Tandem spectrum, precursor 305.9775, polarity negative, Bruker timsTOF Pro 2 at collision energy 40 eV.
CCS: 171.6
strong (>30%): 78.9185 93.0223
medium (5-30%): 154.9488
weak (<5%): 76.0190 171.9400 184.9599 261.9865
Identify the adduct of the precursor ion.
[M-H]-
Main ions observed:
154.9488 C6H4Br-; 93.0223 C5H3NO-; 78.9185 Br-
Formula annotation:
C13H10BrNO3
Determine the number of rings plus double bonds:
9
What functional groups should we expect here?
carboxylic acid; benzene ring; pyridine; aryl bromide
Which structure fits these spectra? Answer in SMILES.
O=C(O)c1ccc(OCc2ccc(Br)cc2)nc1
